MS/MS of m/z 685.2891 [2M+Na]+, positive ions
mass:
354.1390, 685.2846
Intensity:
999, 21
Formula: C18H19F2N3O
Instrument: Bruker timsTOF Pro 2
Collision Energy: 20 eV
Ccs: 259.2
